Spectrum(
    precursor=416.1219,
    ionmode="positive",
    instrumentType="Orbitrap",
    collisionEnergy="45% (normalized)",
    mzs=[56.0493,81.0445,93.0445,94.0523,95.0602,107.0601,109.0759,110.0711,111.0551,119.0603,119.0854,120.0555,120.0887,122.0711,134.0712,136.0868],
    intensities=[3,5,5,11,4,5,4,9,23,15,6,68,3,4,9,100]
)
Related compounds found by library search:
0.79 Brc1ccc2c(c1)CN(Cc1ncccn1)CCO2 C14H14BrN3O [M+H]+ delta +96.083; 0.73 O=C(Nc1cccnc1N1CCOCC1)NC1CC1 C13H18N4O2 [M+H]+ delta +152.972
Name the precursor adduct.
[M+H]+
Formulas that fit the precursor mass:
C21H16F3N3O3 (+0.6 ppm), C22H20F2NO3P (-0.6 ppm), C27H17N3S (+0.7 ppm), C26H22ClNS (-3.7 ppm); 97 CHNOPSFCl formulas within 5 ppm
Which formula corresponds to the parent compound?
C21H16F3N3O3
Any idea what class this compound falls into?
Benzoxazepines
Resolved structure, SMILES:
FC(F)(F)Oc1ccc(-c2ccc3c(c2)C(=O)N(Cc2ncccn2)CCO3)cc1
Proper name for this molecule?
Eleclazine
